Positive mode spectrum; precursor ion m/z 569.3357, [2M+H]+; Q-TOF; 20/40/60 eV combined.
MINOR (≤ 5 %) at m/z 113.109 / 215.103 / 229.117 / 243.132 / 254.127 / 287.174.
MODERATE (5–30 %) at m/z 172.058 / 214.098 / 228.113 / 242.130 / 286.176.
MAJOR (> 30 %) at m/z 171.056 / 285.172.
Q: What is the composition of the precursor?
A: C32H41N8O2+
Q: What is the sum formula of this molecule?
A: C16H20N4O
Q: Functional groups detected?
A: amide, tertiary amine, benzene ring, piperazine, pyrazole
Q: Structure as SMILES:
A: CC1CN(C)CCN1C(=O)c1ccn(-c2ccccc2)n1
Q: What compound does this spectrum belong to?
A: 2,4-dimethyl-1-(1-phenyl-1H-pyrazole-3-carbonyl)piperazine
